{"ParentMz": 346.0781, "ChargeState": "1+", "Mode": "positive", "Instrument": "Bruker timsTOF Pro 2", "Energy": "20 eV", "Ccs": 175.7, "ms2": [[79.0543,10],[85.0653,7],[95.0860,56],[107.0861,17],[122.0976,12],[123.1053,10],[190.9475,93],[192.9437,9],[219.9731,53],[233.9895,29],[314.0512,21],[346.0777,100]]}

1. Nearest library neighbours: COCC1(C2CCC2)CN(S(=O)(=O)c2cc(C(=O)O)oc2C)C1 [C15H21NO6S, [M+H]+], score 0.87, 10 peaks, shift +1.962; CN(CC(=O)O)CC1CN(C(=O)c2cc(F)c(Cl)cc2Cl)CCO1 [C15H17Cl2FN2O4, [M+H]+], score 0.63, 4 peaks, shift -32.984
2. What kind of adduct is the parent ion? [M+H]+
3. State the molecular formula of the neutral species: C14H19NO5S2
4. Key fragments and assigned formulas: 219.9731 C6H6NO4S2+, 190.9475 C5H3O4S2+, 95.0860 C7H11+
5. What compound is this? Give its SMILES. COCC1(C2CCC2)CN(S(=O)(=O)c2csc(C(=O)O)c2)C1
